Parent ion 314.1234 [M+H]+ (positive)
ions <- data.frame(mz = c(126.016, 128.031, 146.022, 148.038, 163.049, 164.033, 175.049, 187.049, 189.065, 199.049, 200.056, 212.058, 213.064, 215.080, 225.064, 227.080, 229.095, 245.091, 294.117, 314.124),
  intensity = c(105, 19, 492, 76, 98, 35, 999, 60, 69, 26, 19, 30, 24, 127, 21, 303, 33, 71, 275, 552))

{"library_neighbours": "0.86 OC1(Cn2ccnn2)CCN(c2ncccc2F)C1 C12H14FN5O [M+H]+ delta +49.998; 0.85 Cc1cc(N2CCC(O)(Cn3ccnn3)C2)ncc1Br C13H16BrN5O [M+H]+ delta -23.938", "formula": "C13H14F3N5O", "groups": "alcohol, pyridine, pyrrolidine, trifluoromethyl", "smiles": "c1cc(C(F)(F)F)cnc1N1CCC(O)(Cn2ccnn2)C1", "instrument": "Bruker timsTOF Pro 2", "collision_energy": "20/40/60 eV combined"}
